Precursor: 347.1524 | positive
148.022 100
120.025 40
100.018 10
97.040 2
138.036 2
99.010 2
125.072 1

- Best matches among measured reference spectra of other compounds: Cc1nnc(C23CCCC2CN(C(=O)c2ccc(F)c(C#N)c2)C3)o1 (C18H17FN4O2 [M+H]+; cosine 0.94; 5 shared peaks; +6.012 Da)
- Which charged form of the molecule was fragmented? [M+H]+
- Mass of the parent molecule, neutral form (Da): 346.1441
- Candidate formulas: C11H25Cl2FN6O (+0.1 ppm), C9H26N6O4S2 (-1.7 ppm), C17H19FN4O3 (+2.9 ppm), C25H18N2 (-5.4 ppm), C11H24ClFN4O5 (+9.2 ppm); 69 CHNOPSFCl formulas within 10 ppm
- What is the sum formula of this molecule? C17H19FN4O3
- What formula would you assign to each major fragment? 120.025 C7H3FN+; 100.018 C7H2N+
- Mass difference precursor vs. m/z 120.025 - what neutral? C10H17N3O3
- Which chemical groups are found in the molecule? amide; methoxy; nitrile; urea; benzene ring; piperidine; aryl fluoride
- What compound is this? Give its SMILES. COCCN1C(=O)NC2CN(C(=O)c3ccc(F)c(C#N)c3)CCC21
- Name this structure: 5-[(3aR,7aS)-1-(2-methoxyethyl)-2-oxo-octahydro-1H-imidazo[4,5-c]pyridine-5-carbonyl]-2-fluorobenzonitrile
- Instrument: Bruker timsTOF Pro 2
- Which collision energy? 60 eV
- Collision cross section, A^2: 174.9
